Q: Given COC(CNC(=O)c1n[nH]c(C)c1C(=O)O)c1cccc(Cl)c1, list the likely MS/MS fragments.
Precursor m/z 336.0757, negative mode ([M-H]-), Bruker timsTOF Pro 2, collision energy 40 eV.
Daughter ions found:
big peaks (> 30 %) | 81.0460 [C4H5N2-] / 124.0514 [C5H6N3O-] / 150.0117 [C8H5ClN-] / 152.0266 [C8H7ClN-] / 176.0265
mid-size peaks (5–30 %) | 106.0415 [C5H4N3-] / 136.0509 [C6H6N3O-] / 260.0594 [C13H11ClN3O-]
small peaks (≤ 5 %) | 181.0477 / 210.0343 [C10H9ClNO2-]
Ion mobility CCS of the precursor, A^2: 179.6
